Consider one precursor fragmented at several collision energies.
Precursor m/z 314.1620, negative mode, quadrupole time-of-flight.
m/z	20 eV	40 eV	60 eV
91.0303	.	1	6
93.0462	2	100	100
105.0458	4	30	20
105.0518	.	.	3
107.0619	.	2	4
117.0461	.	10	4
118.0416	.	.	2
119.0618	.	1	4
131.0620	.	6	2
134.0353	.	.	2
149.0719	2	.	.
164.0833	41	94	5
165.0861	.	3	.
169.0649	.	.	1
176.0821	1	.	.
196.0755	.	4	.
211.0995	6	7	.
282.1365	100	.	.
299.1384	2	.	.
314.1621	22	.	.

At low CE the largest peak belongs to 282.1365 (C15H16N5O-); by high CE, 93.0462 (C5H5N2-) is largest.
adduct	[M-H]-
fragments	282.1365 C15H16N5O-; 164.0833 C8H10N3O-; 105.0458 C6H5N2-; 93.0462 C5H5N2-
formula	C16H21N5O2
smiles	O=C(NCC)c1ccc(N2CC(OC)CC2c2ncc[nH]2)nc1
name	N-ethyl-6-[(4R)-2-(1H-imidazol-2-yl)-4-methoxypyrrolidin-1-yl]pyridine-3-carboxamide
